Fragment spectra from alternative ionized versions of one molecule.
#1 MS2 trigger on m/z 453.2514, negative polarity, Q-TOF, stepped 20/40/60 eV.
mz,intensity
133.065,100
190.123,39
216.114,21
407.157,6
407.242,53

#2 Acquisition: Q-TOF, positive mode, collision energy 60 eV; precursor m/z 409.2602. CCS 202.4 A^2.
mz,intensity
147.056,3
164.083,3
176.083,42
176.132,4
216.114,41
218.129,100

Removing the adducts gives 408.2532 from 453.2514 as [M+HCOO]-; 408.2529 from 409.2602 as [M+H]+.
What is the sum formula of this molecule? C24H32N4O2. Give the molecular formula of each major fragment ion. from the [M+H]+ precursor, 218.129 C12H16N3O+, 216.114 C12H14N3O+, 176.132 C11H16N2+, 176.083 C9H10N3O+, 147.056 C8H7N2O+. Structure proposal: Cc1cc(CNC(=O)N2CCOC(CCc3ccccc3)C2)cc(N2CCCC2)n1.
